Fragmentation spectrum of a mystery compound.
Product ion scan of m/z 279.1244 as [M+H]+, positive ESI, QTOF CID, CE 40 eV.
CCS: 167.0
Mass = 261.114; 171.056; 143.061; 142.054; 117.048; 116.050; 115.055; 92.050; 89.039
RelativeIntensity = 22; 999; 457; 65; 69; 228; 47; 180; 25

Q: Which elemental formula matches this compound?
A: C16H14N4O
Q: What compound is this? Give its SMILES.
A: Cc1ccnc(NC(=O)c2ccc(-n3cccn3)cc2)c1
